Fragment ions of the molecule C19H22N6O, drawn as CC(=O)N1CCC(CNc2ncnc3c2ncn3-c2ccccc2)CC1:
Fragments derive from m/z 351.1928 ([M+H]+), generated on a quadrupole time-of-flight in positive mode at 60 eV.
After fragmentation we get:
98.097, 100 "C6H12N+" / 141.045, 5 / 168.056, 12 / 185.082, 6 "C10H9N4+" / 195.067, 21 "C11H7N4+" / 197.083, 5 "C11H9N4+" / 212.094, 40 "C11H10N5+" / 224.094, 16 "C12H10N5+"
CCS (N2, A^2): 185.9
